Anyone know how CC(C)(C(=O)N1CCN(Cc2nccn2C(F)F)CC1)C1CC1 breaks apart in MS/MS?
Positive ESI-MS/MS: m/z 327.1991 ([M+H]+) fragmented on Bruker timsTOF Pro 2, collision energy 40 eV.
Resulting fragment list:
# Mass rel_int ion
83.086 1.00 C6H11+
97.076 0.03 C5H9N2+
99.092 0.62 C5H11N2+
125.072 0.04 C6H9N2O+
131.042 0.19 C5H5F2N2+
154.123 0.02 C9H16NO+
181.171 0.05 C11H21N2+
209.165 0.55 C12H21N2O+
